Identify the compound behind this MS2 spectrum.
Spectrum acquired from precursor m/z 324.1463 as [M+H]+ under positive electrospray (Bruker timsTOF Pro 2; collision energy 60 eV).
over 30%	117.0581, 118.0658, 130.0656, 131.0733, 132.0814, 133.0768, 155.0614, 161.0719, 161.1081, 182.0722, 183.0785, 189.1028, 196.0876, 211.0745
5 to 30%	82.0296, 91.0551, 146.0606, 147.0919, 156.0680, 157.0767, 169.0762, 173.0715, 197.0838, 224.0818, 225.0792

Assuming [M+H]+, what neutral mass results? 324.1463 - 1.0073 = 323.1390 Da.
Considering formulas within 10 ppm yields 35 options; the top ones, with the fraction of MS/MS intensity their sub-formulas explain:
C14H18FN5O3 -1.1 ppm, 79%
C17H17N5O2 +2.5 ppm, 100%
C12H18ClN9 +5.1 ppm, 81%
C12H15F2N9 -8.7 ppm, 90%
Flag: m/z 225.0792 has no C12H15F2N9-derived formula; C17H17N5O2 gives C12H9N4O+.
Going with C17H17N5O2 here - most fragments fit it, +2.5 ppm off, RDBE 12.
Reading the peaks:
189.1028 C11H13N2O+, loss of C6H5N3O
161.0719 C9H9N2O+, loss of C8H9N3O
155.0614 C10H7N2+, loss of C7H11N3O2
133.0768 C8H9N2+, loss of C9H9N3O2
132.0814 C9H10N+, loss of C8H8N4O2
131.0733 C9H9N+, loss of C8H9N4O2
130.0656 C9H8N+, loss of C8H10N4O2
118.0658 C8H8N+, loss of C9H10N4O2
117.0581 C8H7N+, loss of C9H11N4O2
Which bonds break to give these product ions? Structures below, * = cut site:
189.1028 *Nc1ccc2c(c1)CCC(=O)N2CC
161.0719 *Nc1ccc2c(c1)CCC(=O)N2*
Match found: C17H17N5O2 / CCN1C(=O)CCc2cc(Nc3ncnc4onc(C)c34)ccc21
